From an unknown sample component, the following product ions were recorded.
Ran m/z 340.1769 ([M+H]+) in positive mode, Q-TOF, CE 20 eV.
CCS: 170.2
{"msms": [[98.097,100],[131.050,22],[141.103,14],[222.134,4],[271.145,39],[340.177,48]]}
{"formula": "C18H21N5O2", "smiles": "O=C(NCc1coc2ccccc12)N1CCC(Cn2cnnc2)CC1"}
